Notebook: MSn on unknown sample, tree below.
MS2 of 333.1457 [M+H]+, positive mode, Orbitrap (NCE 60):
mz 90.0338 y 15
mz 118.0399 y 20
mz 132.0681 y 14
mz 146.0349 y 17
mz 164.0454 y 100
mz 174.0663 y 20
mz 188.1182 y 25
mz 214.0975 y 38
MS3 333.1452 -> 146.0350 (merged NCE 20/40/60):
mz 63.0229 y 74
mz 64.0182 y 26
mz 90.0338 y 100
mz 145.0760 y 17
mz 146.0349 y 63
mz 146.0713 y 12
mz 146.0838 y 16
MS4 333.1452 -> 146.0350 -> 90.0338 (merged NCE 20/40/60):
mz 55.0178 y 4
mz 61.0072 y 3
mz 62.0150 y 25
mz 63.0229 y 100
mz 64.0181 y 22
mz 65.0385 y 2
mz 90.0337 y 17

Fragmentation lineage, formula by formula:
C18H17N6O+ -(C11H13N3)-> C7H4N3O+ -(CN2O)-> C6H4N+
What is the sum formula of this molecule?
C18H16N6O
Assigned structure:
Cc1cc(C)n(-c2ccc(NC(=O)c3[nH]nc4ncccc34)cc2)n1
